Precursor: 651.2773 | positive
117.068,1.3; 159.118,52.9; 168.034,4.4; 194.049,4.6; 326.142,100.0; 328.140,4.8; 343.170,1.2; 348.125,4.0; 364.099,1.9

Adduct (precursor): [2M+H]+
Molecular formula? C16H23NO4S
Which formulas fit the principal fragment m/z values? 326.142 C16H24NO4S+; 194.049 C6H12NO4S+; 159.118 C12H15+
SMILES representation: CC(NC(=O)CS(=O)(=O)CCO)c1ccc2c(c1)CCCC2
MS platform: Bruker timsTOF Pro 2
Collision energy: 20 eV
Collision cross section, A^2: 244.8
